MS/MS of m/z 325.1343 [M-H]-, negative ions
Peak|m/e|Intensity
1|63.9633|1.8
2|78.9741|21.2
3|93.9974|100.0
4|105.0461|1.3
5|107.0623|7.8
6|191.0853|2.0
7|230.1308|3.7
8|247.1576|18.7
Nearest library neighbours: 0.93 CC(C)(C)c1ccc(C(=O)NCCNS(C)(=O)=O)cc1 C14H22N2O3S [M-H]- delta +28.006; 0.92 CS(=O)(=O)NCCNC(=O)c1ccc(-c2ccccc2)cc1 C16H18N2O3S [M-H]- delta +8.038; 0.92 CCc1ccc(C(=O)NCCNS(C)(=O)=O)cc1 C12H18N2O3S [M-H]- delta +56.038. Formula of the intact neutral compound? C14H22N4O3S. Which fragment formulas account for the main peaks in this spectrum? 247.1576 C13H19N4O-, 230.1308 C13H16N3O-, 107.0623 C6H7N2-, 93.9974 CH4NO2S-, 78.9741 HNO2S-. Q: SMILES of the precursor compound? CS(=O)(=O)NCC1CCCCN1C(=O)c1n[nH]c2c1CCC2. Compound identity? N-[(1-{1H,4H,5H,6H-cyclopenta[c]pyrazole-3-carbonyl}piperidin-2-yl)methyl]methanesulfonamide. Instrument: Bruker timsTOF Pro 2. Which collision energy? 40 eV. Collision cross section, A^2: 179.7.
